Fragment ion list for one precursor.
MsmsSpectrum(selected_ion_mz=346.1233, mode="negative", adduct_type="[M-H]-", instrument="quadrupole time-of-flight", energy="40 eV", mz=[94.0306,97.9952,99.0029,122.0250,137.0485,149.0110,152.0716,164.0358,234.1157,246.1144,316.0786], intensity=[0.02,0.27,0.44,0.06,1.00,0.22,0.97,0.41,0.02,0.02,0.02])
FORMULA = C17H21N3O3S
GROUPS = amide, methoxy, benzene ring, piperidine, thiazole
SMILES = COc1cc(NC(=O)C2CCN(c3nccs3)CC2)cc(OC)c1
